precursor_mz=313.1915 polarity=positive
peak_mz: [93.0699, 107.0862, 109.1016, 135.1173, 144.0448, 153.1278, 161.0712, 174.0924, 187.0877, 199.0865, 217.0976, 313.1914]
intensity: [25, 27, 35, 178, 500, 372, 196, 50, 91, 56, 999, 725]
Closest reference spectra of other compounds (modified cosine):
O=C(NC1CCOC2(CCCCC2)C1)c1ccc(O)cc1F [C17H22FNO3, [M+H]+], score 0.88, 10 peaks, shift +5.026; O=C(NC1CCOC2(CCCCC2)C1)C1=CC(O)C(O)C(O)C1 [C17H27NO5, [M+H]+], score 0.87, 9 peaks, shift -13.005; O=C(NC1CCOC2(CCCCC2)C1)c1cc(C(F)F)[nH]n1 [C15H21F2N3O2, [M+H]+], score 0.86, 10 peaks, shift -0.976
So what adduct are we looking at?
[M+H]+
Possible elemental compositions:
C12H24N8S (-0.8 ppm), C19H24N2O2 (+1.4 ppm), C16H25FN2O3 (-2.2 ppm), C18H29ClO2 (-4.4 ppm), C12H29FN4S2 (+7.9 ppm); 25 CHNOPSFCl formulas within 10 ppm
Which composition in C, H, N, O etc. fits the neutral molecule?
C19H24N2O2
Inferred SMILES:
O=C(NC1CCOC2(CCCCC2)C1)c1cccc2cc[nH]c12
Which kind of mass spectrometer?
Bruker timsTOF Pro 2
Which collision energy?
20 eV
CCS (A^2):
175.0
